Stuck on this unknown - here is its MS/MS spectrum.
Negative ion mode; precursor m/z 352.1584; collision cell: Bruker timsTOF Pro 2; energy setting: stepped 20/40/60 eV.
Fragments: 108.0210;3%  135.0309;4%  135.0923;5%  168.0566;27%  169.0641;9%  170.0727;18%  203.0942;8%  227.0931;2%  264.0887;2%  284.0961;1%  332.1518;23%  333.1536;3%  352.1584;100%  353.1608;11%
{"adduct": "[M-H]-", "neutral_mass": "353.1652", "precursor_ion": "C19H19FN5O-", "fragments": "332.1518 C19H18N5O-, 170.0727 C10H8N3-, 168.0566 C10H6N3-, 135.0923 C8H11N2-, 108.0210 C4H2N3O-", "neutral_losses": "FH (hydrogen fluoride) to 332.1518", "formula": "C19H20FN5O", "rdbe": "12", "groups": "amide; benzene ring; pyrazole; aryl fluoride", "smiles": "O=C(Nc1ccnn1Cc1ccccc1F)c1ccn(C2CCCC2)n1"}
